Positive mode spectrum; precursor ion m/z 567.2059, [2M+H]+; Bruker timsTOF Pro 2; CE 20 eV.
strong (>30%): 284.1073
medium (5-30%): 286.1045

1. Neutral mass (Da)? 283.0991
2. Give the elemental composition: C12H17N3O3S
